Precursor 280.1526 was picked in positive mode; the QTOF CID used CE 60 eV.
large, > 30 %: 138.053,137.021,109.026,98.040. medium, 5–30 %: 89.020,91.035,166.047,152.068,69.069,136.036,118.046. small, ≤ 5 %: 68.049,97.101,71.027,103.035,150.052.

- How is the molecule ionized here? [M+H]+
- So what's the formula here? C13H20F3NO2
- Candidate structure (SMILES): O=C(O)C1CN(CC2CCCCC2)CC1C(F)(F)F
